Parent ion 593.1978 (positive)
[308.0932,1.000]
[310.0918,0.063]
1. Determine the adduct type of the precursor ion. [2M+Na]+
2. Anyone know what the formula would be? C13H19NO4S
3. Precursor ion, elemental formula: C26H38N2NaO8S2+
4. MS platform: Bruker timsTOF Pro 2
5. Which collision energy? 40 eV
6. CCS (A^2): 241.9
